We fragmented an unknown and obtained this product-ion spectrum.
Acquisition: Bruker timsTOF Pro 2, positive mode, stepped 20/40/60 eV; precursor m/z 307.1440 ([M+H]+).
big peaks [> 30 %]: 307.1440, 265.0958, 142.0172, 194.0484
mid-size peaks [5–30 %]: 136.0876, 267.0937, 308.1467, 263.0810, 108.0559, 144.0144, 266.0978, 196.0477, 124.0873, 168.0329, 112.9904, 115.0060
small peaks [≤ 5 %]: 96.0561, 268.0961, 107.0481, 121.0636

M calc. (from [M+H]+): 307.1440 - 1.0073 = 306.1367 Da
10 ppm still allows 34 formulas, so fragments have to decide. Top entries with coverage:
C11H22N4O4S +1.8 ppm, 74%
C14H19ClN6 +2.5 ppm, 74%
C12H15FN8O +4.7 ppm, 73%
Coverage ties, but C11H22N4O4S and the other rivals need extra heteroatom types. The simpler C14H19ClN6 is right (+2.5 ppm; RDBE 8).
Main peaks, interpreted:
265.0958 C11H14ClN6+, loss of propene (C3H6)
263.0810 C11H12ClN6+, loss of C3H8
194.0484 C9H9ClN3+, loss of C5H11N3
142.0172 C5H5ClN3+, loss of C9H15N3
136.0876 C7H10N3+, loss of C7H10ClN3
124.0873 C6H10N3+, loss of C8H10ClN3
108.0559 C5H6N3+, loss of C9H14ClN3
The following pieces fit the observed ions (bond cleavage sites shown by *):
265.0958 *n1cnnc1C1CCN(c2ncc(Cl)cn2)CC1
263.0810 *n1cnnc1C1CCN(c2ncc(Cl)cn2)CC1
194.0484 *C1CCN(c2ncc(Cl)cn2)CC1
124.0873 *C(*)c1nncn1C(C)C
These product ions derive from CC(C)n1cnnc1C1CCN(c2ncc(Cl)cn2)CC1, molecular formula C14H19ClN6.
